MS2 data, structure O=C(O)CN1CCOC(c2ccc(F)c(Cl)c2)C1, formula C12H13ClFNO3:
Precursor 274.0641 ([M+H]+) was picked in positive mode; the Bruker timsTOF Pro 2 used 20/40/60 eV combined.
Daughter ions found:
143.0068, 12
148.0568, 44
149.0639, 22
182.0175, 18
184.0332, 37
215.0513, 13
228.0594, 30
274.0644, 100
